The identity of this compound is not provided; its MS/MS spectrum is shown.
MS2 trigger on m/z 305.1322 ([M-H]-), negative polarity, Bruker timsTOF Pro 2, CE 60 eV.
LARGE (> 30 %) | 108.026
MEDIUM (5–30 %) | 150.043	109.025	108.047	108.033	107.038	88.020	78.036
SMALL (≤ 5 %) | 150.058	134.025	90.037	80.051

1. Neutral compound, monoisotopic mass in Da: 306.1391
2. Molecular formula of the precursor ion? C13H19F2N2O4-
3. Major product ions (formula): 108.026 C3H4F2NO-; 107.038 C6H5NO-; 90.037 C3H5FNO-; 88.020 C3H3FNO-
4. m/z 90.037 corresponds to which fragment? C3H5FNO-
5. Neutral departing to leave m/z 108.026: C10H15NO3
6. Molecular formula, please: C13H20F2N2O4
7. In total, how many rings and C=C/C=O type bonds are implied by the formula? 4
8. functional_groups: amide, alcohol, carbamate, piperidine
9. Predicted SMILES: C1CC1COC(=O)N1CCC(O)(C(F)(F)C(=O)NC)CC1
10. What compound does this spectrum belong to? cyclopropylmethyl 4-[difluoro(methylcarbamoyl)methyl]-4-hydroxypiperidine-1-carboxylate
